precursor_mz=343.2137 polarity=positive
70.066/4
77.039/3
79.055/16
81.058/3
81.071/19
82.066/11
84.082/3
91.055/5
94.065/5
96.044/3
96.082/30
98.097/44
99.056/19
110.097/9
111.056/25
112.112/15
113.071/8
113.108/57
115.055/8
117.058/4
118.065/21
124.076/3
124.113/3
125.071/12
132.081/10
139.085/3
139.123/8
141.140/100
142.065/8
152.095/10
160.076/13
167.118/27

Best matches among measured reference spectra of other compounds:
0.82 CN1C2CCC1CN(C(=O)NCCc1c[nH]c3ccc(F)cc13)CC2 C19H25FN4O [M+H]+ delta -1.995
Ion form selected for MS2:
[M+H]+
Q: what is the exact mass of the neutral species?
342.2056
Which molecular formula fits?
C19H26N4O2
Hydrogen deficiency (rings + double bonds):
9
SMILES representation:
CN1C2CCC1CN(C(=O)NCC1CC(=O)Nc3ccccc31)CC2
Instrument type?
Bruker timsTOF Pro 2
Which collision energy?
60 eV
Collision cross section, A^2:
176.0
